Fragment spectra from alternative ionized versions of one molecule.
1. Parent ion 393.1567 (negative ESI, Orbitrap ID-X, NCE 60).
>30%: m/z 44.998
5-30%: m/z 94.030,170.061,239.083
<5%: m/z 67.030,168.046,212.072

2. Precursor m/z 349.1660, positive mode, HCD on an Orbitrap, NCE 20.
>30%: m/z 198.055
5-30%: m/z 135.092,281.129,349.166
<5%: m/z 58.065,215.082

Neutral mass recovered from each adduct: 348.1585 from 393.1567 as [M+HCOO]-; 348.1587 from 349.1660 as [M+H]+.
1. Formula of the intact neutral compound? C20H20N4O2
2. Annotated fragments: from the [M+H]+ precursor, 281.129 C17H17N2O2+; 198.055 C12H8NO2+; 135.092 C8H11N2+
3. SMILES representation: O=C(NC1CC(Cn2cccn2)C1)c1ccc(Oc2cccnc2)cc1
